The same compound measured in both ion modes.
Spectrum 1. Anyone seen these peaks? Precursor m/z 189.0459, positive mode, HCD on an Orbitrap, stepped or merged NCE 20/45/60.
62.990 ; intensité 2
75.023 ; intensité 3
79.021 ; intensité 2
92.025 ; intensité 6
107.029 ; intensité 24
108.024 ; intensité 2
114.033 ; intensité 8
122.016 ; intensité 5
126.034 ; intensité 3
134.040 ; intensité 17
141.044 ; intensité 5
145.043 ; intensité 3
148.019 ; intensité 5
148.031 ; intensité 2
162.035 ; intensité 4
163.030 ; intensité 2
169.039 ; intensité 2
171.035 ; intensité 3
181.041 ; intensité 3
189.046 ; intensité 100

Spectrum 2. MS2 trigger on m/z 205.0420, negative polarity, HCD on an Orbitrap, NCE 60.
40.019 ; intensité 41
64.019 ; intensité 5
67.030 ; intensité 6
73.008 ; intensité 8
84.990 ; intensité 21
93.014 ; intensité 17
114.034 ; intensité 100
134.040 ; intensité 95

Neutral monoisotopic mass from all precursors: 206.0492 from 189.0459 as [M+H-H2O]+, 206.0493 from 205.0420 as [M-H]-.
{"formula": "C10H7FN2O2", "fragments": "from the [M+H-H2O]+ precursor, 141.044 C9H5N2+, 122.016 C7H3FO+, 107.029 C7H4F+, 92.025 C6H4O+, 75.023 C6H3+", "smiles": "O=C(O)c1c(F)cccc1-n1cccn1", "name": "2-fluoro-6-(1H-pyrazol-1-yl)benzoic acid"}
